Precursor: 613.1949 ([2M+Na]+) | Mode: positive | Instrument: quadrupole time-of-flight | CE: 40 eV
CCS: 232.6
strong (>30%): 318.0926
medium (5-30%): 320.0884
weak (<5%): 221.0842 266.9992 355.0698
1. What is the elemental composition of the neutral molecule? C10H21N3O3S2
